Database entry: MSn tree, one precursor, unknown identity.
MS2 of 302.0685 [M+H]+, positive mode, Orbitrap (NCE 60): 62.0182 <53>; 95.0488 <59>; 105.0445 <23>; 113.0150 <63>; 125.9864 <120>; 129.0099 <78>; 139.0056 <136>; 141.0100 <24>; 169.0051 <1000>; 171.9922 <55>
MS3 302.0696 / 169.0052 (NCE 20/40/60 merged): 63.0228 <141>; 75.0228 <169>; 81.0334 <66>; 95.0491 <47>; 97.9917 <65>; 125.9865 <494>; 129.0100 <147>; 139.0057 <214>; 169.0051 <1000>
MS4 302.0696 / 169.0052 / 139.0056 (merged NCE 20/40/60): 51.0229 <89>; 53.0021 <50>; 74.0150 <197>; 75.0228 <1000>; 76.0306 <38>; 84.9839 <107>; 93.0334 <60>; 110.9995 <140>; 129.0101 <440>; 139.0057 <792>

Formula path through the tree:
C15H13ClN3O2+, minus C7H7N3 gives C8H6ClO2+
Question: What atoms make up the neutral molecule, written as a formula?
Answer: C15H12ClN3O2
Question: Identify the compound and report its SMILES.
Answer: n1c(NC(=O)c2cc(Cl)ccc2OC)[nH]c2ccccc12
